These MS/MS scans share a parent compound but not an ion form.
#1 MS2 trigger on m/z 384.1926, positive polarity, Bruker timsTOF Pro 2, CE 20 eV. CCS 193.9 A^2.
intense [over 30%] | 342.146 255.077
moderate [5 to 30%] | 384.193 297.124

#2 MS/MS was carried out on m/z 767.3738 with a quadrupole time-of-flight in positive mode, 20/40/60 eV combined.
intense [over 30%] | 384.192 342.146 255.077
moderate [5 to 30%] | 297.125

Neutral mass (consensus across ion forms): 383.1853 from 384.1926 as [M+H]+, 383.1833 from 767.3738 as [2M+H]+
1. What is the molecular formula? C21H25N3O4
2. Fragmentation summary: from the [M+H]+ precursor, 342.146 C18H20N3O4+, 297.124 C17H17N2O3+, 255.077 C14H11N2O3+
3. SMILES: c1(C(=O)N2CCOCC2)cc(NC(=O)c2ccc(OC(C)C)nc2)ccc1C
